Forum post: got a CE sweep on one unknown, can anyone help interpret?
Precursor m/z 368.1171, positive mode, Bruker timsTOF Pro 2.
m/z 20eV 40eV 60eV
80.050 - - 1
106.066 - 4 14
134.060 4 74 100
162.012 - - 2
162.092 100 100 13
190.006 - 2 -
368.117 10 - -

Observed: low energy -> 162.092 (C10H12NO+) base peak; high energy -> 134.060 (C8H8NO+) base peak.
- Which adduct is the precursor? [M+H]+
- Label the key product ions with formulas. 162.092 C10H12NO+, 134.060 C8H8NO+, 106.066 C7H8N+
- Composition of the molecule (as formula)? C20H18ClN3O2
- Candidate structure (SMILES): c1cc(Cl)c2ncccc2c1C(=O)NC1CCCOC1c1ccncc1
- Known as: 8-chloro-N-[(2R,3S)-2-(pyridin-4-yl)oxan-3-yl]quinoline-5-carboxamide
